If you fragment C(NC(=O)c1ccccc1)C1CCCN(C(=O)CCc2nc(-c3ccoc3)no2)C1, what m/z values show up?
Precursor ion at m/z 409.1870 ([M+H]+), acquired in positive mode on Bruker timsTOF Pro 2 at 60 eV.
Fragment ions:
- LARGE (above 30% of base peak): 77.0386 105.0337
- MEDIUM (5-30%): 135.0555
- SMALL (below 5%): 81.0701 82.0288 91.0543 98.0965 107.0603 109.0398 120.0446 163.0503
